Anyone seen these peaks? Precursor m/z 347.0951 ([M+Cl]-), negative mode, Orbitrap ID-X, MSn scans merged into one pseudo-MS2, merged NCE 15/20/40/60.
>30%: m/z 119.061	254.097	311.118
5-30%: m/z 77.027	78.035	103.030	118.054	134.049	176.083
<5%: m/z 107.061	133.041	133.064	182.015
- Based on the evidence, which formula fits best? C13H20N4O3S
- Which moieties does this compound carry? sulfonamide
- Annotated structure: CCC(C)NS(=O)(=O)c1c(C)[nH]c(C)c1-c1nnc(C)o1
- Name: N-(BUTAN-2-YL)-2,5-DIMETHYL-4-(5-METHYL-1,3,4-OXADIAZOL-2-YL)-1H-PYRROLE-3-SULFONAMIDE
